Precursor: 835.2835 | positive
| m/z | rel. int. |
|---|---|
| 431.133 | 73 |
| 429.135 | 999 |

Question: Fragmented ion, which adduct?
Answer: [2M+Na]+
Question: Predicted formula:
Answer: C22H22N4O2S
Question: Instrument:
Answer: Bruker timsTOF Pro 2
Question: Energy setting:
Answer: 40 eV
Question: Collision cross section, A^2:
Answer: 260.8
